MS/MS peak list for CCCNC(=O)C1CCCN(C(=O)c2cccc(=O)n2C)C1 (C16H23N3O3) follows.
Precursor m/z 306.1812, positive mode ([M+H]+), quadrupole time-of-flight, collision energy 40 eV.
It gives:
108.045 (100, C6H6NO+), 122.061 (11, C7H8NO+), 136.040 (32, C7H6NO2+), 154.051 (7), 177.067 (5, C9H9N2O2+), 219.113 (27, C12H15N2O2+), 246.124 (7, C13H16N3O2+), 247.109 (17, C13H15N2O3+)
CCS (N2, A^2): 173.0
